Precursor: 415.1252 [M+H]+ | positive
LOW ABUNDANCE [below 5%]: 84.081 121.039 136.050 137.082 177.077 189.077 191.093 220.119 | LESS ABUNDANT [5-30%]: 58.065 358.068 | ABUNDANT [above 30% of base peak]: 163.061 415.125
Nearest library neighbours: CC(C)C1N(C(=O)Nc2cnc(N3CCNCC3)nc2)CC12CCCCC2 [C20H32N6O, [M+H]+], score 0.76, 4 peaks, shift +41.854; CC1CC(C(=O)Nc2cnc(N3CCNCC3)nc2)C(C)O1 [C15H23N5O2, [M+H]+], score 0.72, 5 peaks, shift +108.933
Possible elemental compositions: C12H23F4N2O7P (+0.1 ppm), C9H22ClF3N8O3S (+0.7 ppm), C17H18ClF3N6O (-0.8 ppm), C17H23FN4O3S2 (-4.0 ppm); 113 CHNOPSFCl formulas within 5 ppm
MolecularFormula: C17H18ClF3N6O
Peak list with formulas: 358.068 C14H12ClF3N5O+, 220.119 C10H14N5O+, 163.061 C7H7N4O+, 137.082 C6H9N4+, 58.065 C3H8N+
rdbe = 10
Q: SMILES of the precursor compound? CN1CCN(c2ncc(NC(=O)Nc3ccc(Cl)c(C(F)(F)F)c3)cn2)CC1
Instrument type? Orbitrap ID-X
Collision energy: merged NCE 20/45/60
